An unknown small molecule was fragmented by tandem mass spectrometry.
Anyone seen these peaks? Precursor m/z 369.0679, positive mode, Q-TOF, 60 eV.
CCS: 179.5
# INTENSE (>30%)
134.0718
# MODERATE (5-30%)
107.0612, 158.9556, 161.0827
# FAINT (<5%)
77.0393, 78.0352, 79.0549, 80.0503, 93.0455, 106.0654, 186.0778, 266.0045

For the [M+H]+ case the neutral comes to 369.0679 - 1.0073 = 368.0606 Da.
Allowing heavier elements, C13H17BrN6O2 fits at +2.7 ppm (RDBE 8).
Consistent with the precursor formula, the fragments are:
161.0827 C8H9N4+, loss of C5H9BrN2O2
158.9556 C4H4BrN2+, loss of C9H14N4O2
134.0718 C7H8N3+, loss of C6H10BrN3O2
107.0612 C6H7N2+, loss of C7H11BrN4O2
80.0503 C5H6N+, loss of C8H12BrN5O2
Product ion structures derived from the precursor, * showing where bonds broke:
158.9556 *Cn1cc(Br)cn1
134.0718 *Cc1nc2n(n1)CC(*)CC2
The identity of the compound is COCc1nc2n(n1)CC(NC(=O)Cn1cc(Br)cn1)CC2, formula C13H17BrN6O2.
